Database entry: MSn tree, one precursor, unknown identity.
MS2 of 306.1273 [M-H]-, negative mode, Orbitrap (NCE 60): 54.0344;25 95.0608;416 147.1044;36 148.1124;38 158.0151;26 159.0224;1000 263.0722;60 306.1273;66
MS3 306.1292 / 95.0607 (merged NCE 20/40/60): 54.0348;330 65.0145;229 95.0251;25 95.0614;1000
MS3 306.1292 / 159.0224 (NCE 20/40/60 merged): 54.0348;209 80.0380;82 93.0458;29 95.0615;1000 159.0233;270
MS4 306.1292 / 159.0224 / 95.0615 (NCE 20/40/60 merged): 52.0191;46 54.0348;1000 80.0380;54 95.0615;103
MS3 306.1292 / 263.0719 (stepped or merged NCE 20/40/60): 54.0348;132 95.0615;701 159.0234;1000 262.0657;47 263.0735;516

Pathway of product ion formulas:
C15H20N3O2S-, minus C10H13NO2S gives C5H7N2-
C15H20N3O2S-, minus C10H13N gives C5H7N2O2S-, minus O2S gives C5H7N2-
C15H20N3O2S-, minus C3H7 gives C12H13N3O2S-
formula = C15H21N3O2S
smiles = CCCCc1ccc(NS(=O)(=O)c2cn(C)nc2C)cc1
